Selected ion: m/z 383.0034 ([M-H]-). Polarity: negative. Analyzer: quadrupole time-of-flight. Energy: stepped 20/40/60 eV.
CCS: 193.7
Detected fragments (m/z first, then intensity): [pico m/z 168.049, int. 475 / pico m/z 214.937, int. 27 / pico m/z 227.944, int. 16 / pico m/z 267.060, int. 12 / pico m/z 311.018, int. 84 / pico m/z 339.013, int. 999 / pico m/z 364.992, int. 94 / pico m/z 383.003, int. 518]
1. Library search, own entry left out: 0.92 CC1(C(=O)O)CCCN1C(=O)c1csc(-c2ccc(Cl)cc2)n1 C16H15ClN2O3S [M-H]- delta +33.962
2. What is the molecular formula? C16H14Cl2N2O3S
3. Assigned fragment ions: 364.992 C16H11Cl2N2O2S-, 339.013 C15H13Cl2N2OS-, 311.018 C14H13Cl2N2S-
4. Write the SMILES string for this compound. O=C(O)C1CCCCN1C(=O)c1csc(-c2ccc(Cl)c(Cl)c2)n1
